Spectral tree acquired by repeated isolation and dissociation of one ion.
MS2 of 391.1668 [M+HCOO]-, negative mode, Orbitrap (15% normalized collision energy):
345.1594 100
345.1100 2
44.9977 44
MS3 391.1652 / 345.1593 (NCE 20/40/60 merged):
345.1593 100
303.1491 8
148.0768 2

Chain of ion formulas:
C23H23N2O4-, minus CH2O2 gives C22H21N2O2-
Question: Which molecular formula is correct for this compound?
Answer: C22H22N2O2
Question: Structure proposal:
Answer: O=C(C)Nc1ccc(C)c(C(=O)NC(C)c2cccc3ccccc23)c1
Question: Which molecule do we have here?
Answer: PLpro inhibitor
